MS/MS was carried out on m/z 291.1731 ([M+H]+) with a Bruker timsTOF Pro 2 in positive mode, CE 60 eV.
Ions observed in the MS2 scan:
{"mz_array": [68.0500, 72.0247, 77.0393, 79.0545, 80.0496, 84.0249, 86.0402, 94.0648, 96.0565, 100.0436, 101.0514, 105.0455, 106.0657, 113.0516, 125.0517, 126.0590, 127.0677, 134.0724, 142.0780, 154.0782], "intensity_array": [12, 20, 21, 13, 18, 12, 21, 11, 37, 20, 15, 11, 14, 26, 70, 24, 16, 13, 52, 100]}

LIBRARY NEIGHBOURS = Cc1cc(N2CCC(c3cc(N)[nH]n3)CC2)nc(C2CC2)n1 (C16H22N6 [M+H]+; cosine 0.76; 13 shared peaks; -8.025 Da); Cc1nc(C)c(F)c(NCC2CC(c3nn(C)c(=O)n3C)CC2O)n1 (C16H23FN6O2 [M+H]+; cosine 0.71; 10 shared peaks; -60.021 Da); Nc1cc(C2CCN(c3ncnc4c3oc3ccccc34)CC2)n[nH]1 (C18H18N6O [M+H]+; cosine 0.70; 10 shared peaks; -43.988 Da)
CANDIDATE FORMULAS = C14H19FN6 (+1.0 ppm), C11H20F2N6O (-2.9 ppm), C14H27O4P (+3.9 ppm), C21H22O (-4.3 ppm), C9H22N8OS (+7.2 ppm); 14 CHNOPSFCl formulas within 10 ppm
FORMULA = C14H19FN6
FRAGMENTS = 154.0782 C7H9FN3+, 142.0780 C6H9FN3+, 125.0517 C6H6FN2+
SMILES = Cc1nc(C)c(F)c(N2CCC(c3cc(N)[nH]n3)CC2)n1
